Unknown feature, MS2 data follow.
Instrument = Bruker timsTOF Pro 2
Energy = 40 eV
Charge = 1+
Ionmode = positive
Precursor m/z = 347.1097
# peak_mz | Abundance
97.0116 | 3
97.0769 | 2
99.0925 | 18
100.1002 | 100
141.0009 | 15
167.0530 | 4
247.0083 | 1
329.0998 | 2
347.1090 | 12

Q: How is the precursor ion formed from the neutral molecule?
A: [M+H]+
Q: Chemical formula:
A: C14H22N2O4S2
Q: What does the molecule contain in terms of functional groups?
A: carboxylic acid, tertiary amine, sulfonamide, piperazine, thiophene
Q: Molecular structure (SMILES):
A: CN1CCN(S(=O)(=O)c2cc(C(=O)O)sc2C(C)(C)C)CC1
